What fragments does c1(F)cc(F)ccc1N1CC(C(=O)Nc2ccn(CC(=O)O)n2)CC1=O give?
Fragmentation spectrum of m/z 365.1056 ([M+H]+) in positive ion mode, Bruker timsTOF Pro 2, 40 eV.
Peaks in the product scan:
224.067: 9, 196.070: 15, 178.062: 100, 150.067: 13, 142.047: 87, 122.072: 6, 96.056: 7, 95.030: 4
CCS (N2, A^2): 184.4
